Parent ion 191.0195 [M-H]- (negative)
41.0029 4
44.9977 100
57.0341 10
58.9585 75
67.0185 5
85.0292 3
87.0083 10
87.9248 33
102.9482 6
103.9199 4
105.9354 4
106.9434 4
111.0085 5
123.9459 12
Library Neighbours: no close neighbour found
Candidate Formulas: C7H7ClF2N2 (+1.0 ppm), C6H8O7 (-1.2 ppm), C5H3F3N4O (+4.6 ppm)
Formula: C6H8O7
Rdbe: 3
Instrument: Orbitrap ID-X
Collision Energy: NCE 60%
